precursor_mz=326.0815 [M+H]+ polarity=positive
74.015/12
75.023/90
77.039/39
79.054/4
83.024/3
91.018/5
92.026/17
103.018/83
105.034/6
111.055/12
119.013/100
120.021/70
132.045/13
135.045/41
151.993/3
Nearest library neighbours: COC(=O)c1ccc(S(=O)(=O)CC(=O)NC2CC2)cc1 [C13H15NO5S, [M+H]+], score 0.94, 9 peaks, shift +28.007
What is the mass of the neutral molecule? 325.0732
Formula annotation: C13H15N3O5S
Tentative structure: COC(=O)c1ccc(S(=O)(=O)NCCc2nc(C)no2)cc1
Which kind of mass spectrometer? Bruker timsTOF Pro 2
Which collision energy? 60 eV
CCS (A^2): 173.8
